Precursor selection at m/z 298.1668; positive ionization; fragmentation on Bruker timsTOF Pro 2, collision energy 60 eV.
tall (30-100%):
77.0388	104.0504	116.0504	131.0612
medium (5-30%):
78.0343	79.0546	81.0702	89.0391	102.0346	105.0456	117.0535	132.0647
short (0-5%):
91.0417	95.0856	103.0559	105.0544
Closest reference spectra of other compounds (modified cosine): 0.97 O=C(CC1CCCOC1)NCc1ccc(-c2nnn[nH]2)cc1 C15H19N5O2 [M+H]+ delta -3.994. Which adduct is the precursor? [M+H-CH3OH]+. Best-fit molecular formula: C17H23N5O2. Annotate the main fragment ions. 116.0504 C8H6N+; 104.0504 C7H6N+; 89.0391 C7H5+; 78.0343 C5H4N+; 77.0388 C6H5+. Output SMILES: COC1CCC(CC(=O)NCc2ccc(-c3nnn[nH]3)cc2)CC1.
